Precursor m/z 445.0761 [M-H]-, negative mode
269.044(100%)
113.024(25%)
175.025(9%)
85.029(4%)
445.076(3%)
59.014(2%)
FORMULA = C21H18O11
FRAGMENTS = 269.044 C15H9O5-; 175.025 C6H7O6-; 113.024 C5H5O3-; 85.029 C4H5O2-
DIAGNOSTIC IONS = 175.025 = glucuronate minus water, 113.024 = hexuronic-acid or hexose ring fragment, 59.014 = acetate or sugar cross-ring ion
CLASS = Flavonoids / Flavonoid glycosides
NP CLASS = Shikimates and Phenylpropanoids; Flavonoids; Flavones
SMILES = O=C(O)C1OC(Oc2cc3oc(-c4ccccc4)cc(=O)c3c(O)c2O)C(O)C(O)C1O
NAME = Baicalin
MAIN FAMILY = Lamiaceae
INSTRUMENT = Orbitrap ID-X
COLLISION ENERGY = NCE 20%
